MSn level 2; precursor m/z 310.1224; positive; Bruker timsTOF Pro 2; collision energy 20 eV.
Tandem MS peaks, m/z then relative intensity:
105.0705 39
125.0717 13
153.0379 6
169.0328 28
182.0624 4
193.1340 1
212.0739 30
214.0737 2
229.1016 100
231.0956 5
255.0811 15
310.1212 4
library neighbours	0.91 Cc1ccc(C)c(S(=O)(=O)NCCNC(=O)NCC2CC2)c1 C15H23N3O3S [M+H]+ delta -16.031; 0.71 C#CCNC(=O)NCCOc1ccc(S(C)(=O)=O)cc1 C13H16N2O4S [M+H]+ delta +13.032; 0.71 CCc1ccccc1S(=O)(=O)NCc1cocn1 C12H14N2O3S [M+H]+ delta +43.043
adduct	[M+H]+
neutral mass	309.1147
candidate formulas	C22H15NO (-0.8 ppm), C8H18F3N3O6 (+1.1 ppm), C14H19N3O3S (+1.3 ppm), C14H17ClFN5 (-1.7 ppm), C19H16FNO2 (-4.5 ppm); 38 CHNOPSFCl formulas within 10 ppm
formula	C14H19N3O3S
fragments	255.0811 C11H15N2O3S+; 229.1016 C10H17N2O2S+; 212.0739 C10H14NO2S+; 182.0624 C9H12NOS+; 169.0328 C8H9O2S+; 153.0379 C8H9OS+; 125.0717 C6H9N2O+; 105.0705 C8H9+
smiles	N(CC#C)C(=O)NCCNS(=O)(=O)c1cc(C)ccc1C
